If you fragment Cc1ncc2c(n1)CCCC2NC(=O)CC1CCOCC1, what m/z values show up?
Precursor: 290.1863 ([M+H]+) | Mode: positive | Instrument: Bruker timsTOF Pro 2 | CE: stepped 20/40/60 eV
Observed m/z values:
HIGH, over 30% | 147.0928 [C9H11N2+]; 290.1869 [C16H24N3O2+]
MID, 5 to 30% | 77.0400 [C6H5+]; 79.0555 [C6H7+]; 106.0662 [C7H8N+]; 145.0772 [C9H9N2+]
LOW, up to 5% | 83.0504 [C5H7O+]; 118.0659 [C8H8N+]; 127.0761 [C7H11O2+]; 132.0691 [C8H8N2+]; 164.1190 [C9H14N3+]
Collision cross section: 173.8
